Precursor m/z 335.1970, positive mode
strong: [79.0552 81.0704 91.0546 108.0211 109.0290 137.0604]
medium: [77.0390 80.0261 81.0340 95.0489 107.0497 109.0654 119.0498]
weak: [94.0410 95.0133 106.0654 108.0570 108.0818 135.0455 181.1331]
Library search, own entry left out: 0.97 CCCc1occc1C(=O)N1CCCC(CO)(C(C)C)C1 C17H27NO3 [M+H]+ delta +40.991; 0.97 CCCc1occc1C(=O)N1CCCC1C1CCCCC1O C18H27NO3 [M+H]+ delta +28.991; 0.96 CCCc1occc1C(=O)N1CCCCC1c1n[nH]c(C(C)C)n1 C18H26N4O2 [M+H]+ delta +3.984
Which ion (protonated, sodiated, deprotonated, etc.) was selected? [M+H]+
Mass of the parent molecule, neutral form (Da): 334.1893
Which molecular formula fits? C18H26N2O4
Top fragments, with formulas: 137.0604 C8H9O2+; 109.0290 C6H5O2+; 91.0546 C7H7+; 81.0704 C6H9+; 79.0552 C6H7+
Structure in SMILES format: CCCc1occc1C(=O)N1CCC(C2OCCC2C(N)=O)CC1
Best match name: (2R,3S)-2-[1-(2-propylfuran-3-carbonyl)piperidin-4-yl]oxolane-3-carboxamide
MS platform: Bruker timsTOF Pro 2
Collision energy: 60 eV
Collision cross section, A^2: 176.1
